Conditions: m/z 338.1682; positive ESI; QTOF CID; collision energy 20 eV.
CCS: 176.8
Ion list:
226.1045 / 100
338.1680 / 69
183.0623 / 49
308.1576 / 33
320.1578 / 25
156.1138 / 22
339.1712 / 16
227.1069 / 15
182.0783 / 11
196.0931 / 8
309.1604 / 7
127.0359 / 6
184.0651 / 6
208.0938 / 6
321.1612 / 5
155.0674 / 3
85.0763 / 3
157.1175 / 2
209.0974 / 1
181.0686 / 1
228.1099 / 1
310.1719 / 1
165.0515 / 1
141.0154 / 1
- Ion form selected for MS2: [M+H]+
- Formula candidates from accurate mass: C12H19N9O3 (-0.5 ppm), C12H24F5N3S (-0.6 ppm), C17H21F2N3O2 (+2.2 ppm), C14H25F2N3O2S (-7.8 ppm); 36 CHNOPSFCl formulas within 10 ppm
- Which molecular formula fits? C17H21F2N3O2
- Peak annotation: 320.1578 C17H20F2N3O+, 308.1576 C16H20F2N3O+, 226.1045 C12H14F2NO+, 196.0931 C11H12F2N+, 183.0623 C10H9F2O+, 182.0783 C10H10F2N+, 156.1138 C7H14N3O+, 127.0359 C7H5F2+
- Tentative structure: CC(NC1CCOC1c1ccc(F)c(F)c1)C(=O)N(C)CCC#N
- Library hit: rac-N-(2-cyanoethyl)-2-{[(2R,3S)-2-(3,4-difluorophenyl)oxolan-3-yl]amino}-N-methylpropanamide
